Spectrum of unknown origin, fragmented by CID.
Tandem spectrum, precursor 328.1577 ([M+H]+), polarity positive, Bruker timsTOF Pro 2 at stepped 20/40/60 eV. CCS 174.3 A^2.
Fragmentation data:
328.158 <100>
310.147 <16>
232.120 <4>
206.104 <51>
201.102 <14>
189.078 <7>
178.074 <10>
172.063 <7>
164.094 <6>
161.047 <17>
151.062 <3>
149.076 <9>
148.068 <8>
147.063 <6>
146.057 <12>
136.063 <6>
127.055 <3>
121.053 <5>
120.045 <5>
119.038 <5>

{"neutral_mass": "327.1495", "precursor_ion": "C17H19FN5O+", "fragments": "310.147 C17H17FN5+, 206.104 C9H12N5O+, 178.074 C7H8N5O+, 161.047 C7H5N4O+, 149.076 C10H10F+", "neutral_losses": "H2O (water) to 310.147", "formula": "C17H18FN5O", "rdbe": "11", "groups": "alcohol, aniline nitrogen, benzene ring, pyrrolidine, imidazole, pyrimidine, aryl fluoride", "smiles": "CCn1cnc2c(N3CC(O)CC3c3ccc(F)cc3)ncnc21"}
